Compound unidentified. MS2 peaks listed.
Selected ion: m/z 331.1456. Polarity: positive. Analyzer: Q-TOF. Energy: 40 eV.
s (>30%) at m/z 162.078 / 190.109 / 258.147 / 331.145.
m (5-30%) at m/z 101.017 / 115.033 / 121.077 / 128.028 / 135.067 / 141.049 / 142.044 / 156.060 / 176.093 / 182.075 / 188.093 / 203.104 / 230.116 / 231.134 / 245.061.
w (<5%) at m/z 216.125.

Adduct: [M+H]+
Formula: C14H18N8S
Smiles: Cc1nsc(N2CCCN(c3ccc4nc(C)nn4n3)CC2)n1
